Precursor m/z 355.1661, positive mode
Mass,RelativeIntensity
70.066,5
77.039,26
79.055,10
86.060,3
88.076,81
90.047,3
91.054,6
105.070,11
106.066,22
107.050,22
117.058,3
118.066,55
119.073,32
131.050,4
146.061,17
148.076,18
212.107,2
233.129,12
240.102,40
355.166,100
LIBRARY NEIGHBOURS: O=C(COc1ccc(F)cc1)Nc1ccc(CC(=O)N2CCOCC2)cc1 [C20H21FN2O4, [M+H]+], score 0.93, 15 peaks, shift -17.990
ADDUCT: [M+H]+
CANDIDATE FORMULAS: C13H28ClN4O3P (+0.2 ppm), C20H28ClFS (+1.1 ppm), C20H22N2O4 (+2.4 ppm); 63 CHNOPSFCl formulas within 10 ppm
FORMULA: C20H22N2O4
GROUPS: amide, benzene ring, morpholine
SMILES: O=C(COc1ccccc1)Nc1ccc(CC(=O)N2CCOCC2)cc1
INSTRUMENT: Bruker timsTOF Pro 2
COLLISION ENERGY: 20/40/60 eV combined
CCS: 197.8
